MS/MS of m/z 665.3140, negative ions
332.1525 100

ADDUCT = [2M-H]-
FORMULA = C16H20FN5O2
FRAGMENTS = 332.1525 C16H19FN5O2-
INSTRUMENT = Bruker timsTOF Pro 2
COLLISION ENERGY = 40 eV
CCS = 242.7
